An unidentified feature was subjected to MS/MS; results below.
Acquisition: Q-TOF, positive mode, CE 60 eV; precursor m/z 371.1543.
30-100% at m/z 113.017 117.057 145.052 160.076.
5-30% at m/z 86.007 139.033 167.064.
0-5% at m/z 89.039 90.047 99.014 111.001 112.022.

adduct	[M+H]+
formula	C19H22N4O2S
smiles	COc1ccc2[nH]cc(CC(=O)NC3CCN(c4nccs4)CC3)c2c1
